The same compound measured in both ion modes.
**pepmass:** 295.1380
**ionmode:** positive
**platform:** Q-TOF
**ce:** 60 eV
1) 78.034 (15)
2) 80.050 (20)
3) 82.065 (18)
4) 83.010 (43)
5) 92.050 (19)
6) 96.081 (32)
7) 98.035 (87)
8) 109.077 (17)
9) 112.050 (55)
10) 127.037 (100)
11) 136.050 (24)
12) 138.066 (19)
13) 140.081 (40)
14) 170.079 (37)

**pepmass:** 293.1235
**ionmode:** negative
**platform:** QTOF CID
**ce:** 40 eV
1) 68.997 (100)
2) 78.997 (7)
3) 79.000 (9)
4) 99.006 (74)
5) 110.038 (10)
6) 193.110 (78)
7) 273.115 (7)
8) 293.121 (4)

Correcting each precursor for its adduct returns 294.1307 from 295.1380 as [M+H]+, 294.1308 from 293.1235 as [M-H]-.
Formula	C11H17F3N4O2
Fragments	from the [M-H]- precursor, 273.115 C11H15F2N4O2-, 193.110 C9H13N4O-, 99.006 C2H2F3O-, 79.000 C2HF2O-, 68.997 CF3-
Smiles	O=c1nc(C2CCCN(CCOCC(F)(F)F)C2)[nH][nH]1
